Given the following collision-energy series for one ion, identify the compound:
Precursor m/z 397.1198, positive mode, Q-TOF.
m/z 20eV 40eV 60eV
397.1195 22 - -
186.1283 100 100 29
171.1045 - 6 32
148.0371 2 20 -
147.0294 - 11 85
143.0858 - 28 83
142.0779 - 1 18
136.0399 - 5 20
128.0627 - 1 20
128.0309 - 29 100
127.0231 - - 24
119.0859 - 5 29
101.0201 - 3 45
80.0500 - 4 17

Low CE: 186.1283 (C13H16N+) most intense. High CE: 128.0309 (C6H4F2N+) most intense.
Adduct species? [M+H]+. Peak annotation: 186.1283 C13H16N+, 171.1045 C12H13N+, 148.0371 C6H5F3N+, 143.0858 C11H11+, 142.0779 C11H10+, 128.0309 C6H4F2N+, 80.0500 C5H6N+. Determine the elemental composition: C19H19F3N2O2S. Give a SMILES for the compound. Cc1cc(C)cc(C2=CCN(S(=O)(=O)c3cccnc3C(F)(F)F)CC2)c1.
